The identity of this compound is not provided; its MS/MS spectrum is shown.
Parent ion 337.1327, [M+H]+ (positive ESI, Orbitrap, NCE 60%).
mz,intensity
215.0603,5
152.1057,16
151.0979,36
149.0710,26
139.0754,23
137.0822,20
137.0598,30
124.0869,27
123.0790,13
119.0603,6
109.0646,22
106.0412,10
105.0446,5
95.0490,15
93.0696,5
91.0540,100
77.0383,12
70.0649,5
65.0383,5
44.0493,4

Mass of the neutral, [M+H]+ basis: 337.1327 - 1.0073 = 336.1254 Da
Got 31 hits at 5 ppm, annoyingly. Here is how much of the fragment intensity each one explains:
C15H20N4O3S -0.6 ppm, 99%
C12H18F2N4O5 +2.7 ppm, 100%
C10H15F3N8O2 -4.7 ppm, 100%
Fragments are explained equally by C15H20N4O3S and C12H18F2N4O5; identified formula C15H20N4O3S (-0.6 ppm, RDBE 8).
Diagnostic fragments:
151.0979 C7H11N4+, loss of C8H10O3S
137.0822 C6H9N4+, loss of C9H12O3S
124.0869 C6H10N3+, loss of C9H11NO3S
109.0646 C7H9O+, loss of C8H12N4O2S
91.0540 C7H7+, loss of C8H14N4O3S
Structure: COc1ccc(S(=O)(=O)NCc2nccc(N(C)C)n2)cc1C (C15H20N4O3S).
